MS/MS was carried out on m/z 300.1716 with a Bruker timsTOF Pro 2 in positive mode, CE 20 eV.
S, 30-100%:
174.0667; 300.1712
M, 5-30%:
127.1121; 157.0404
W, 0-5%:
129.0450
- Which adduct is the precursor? [M+H]+
- Composition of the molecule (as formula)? C17H21N3O2
- Substructures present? amide, pyridine
- Any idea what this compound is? N-[2-(oxan-2-yl)propan-2-yl]-1,7-naphthyridine-8-carboxamide
- Putative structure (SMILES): CC(C)(NC(=O)c1nccc2cccnc12)C1CCCCO1
